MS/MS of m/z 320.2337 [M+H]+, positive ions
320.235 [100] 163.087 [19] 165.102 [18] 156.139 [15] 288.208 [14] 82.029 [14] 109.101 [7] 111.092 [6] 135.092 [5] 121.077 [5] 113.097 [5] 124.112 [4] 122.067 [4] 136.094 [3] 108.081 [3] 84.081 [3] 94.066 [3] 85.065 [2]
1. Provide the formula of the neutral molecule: C18H29N3O2
2. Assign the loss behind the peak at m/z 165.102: C9H17NO
3. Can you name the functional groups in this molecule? amide; methoxy; pyrrolidine; pyrimidine
4. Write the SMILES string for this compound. CCCC1(COC)CCCN1C(=O)c1cnc(C(C)(C)C)nc1
5. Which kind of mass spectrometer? Bruker timsTOF Pro 2
6. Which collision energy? stepped 20/40/60 eV
7. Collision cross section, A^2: 186.1
